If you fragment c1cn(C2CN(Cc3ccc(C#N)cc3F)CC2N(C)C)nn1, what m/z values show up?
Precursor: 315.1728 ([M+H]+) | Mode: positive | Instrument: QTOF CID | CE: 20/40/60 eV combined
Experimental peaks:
{"mass": [134.041,201.083,315.173,272.144,220.125,107.030,96.070,246.141],
 "h": [100,43,36,34,20,15,15,13]}
Ion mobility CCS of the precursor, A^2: 177.5
